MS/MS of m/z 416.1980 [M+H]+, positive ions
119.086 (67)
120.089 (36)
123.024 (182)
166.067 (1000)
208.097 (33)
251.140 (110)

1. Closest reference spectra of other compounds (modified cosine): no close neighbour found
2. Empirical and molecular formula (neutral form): C22H26FN3O4
3. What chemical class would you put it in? Diazinanes / Piperazines
4. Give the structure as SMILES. O=C(NCCN1CCN(c2cccc3c2OCC(CO)O3)CC1)c1ccc(F)cc1
5. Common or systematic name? Flesinoxan
6. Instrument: Orbitrap ID-X
7. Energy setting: NCE 45%
